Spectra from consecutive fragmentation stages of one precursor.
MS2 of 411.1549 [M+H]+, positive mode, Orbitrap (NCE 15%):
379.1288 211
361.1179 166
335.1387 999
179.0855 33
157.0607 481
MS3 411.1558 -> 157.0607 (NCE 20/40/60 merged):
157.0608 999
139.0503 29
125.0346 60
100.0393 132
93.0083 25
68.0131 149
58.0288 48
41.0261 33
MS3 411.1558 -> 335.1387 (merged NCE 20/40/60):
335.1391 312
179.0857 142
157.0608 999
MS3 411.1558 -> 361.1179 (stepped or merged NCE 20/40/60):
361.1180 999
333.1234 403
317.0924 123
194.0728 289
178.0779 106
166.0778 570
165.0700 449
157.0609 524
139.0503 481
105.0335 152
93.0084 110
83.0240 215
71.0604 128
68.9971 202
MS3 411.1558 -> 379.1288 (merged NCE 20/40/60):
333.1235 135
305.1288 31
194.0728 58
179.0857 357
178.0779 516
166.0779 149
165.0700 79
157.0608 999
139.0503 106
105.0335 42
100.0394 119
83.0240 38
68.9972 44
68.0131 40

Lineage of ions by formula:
C22H23N2O6+ -(C16H14O3)-> C6H9N2O3+
C22H23N2O6+ -(C2H4O3)-> C20H19N2O3+
C22H23N2O6+ -(CH6O2)-> C21H17N2O4+
C22H23N2O6+ -(CH4O)-> C21H19N2O5+
{"formula": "C22H22N2O6", "smiles": "COc1cc(OC)nc(OC(C(=O)O)C(OC)(c2ccccc2)c2ccccc2)n1", "name": "Darusentan"}
